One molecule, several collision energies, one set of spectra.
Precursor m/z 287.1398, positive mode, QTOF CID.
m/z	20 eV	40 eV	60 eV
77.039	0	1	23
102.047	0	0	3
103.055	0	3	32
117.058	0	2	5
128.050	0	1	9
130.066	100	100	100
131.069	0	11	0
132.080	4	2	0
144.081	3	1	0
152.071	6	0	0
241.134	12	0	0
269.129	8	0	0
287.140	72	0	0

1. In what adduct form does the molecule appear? [M+H]+
2. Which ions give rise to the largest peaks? 241.134 C15H17N2O+; 130.066 C9H8N+; 77.039 C6H5+
3. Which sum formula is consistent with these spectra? C16H18N2O3
4. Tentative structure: O=C(O)C1CCCN(C(=O)Cn2ccc3ccccc32)C1
